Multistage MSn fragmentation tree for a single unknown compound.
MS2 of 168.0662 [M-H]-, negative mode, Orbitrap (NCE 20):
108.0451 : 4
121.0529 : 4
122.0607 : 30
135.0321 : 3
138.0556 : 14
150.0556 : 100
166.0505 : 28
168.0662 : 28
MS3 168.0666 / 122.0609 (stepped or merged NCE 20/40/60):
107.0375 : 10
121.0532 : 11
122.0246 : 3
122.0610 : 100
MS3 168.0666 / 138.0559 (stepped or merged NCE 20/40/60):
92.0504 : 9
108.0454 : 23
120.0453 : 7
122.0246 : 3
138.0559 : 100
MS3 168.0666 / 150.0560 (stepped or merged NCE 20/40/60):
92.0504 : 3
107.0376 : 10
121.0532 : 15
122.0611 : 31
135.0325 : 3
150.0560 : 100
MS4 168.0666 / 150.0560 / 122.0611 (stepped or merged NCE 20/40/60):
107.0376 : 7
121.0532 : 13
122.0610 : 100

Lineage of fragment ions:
C8H10NO3-, minus CH2O2 gives C7H8NO-
C8H10NO3-, minus CH2O gives C7H8NO2-
C8H10NO3-, minus H2O gives C8H8NO2-, minus CO gives C7H8NO-
Which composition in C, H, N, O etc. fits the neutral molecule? C8H11NO3
NP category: Alkaloids / Nicotinic acid alkaloids / Pyridine alkaloids
Give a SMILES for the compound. c1(CO)cnc(C)c(O)c1CO
Name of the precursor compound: pyridoxine
Known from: Homo sapiens, Escherichia coli
